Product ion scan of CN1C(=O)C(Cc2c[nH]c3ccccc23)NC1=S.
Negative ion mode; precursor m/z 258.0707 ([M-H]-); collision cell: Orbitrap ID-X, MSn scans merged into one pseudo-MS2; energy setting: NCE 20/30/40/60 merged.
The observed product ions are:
DOMINANT: 57.975 / 128.005
INTERMEDIATE: 41.998 / 70.983 / 71.991 / 112.981 / 129.013 / 258.070
